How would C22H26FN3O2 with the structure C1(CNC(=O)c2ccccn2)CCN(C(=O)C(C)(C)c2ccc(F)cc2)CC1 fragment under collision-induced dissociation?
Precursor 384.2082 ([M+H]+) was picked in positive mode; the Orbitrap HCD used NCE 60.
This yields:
30-100%: 98.0960 [C6H12N+]; 109.0444 [C7H6F+]; 137.0757 [C9H10F+] | 0-5%: 96.0439 [C5H6NO+]; 97.0444 [C6H6F+]; 124.0387; 135.0546 [C7H7N2O+]
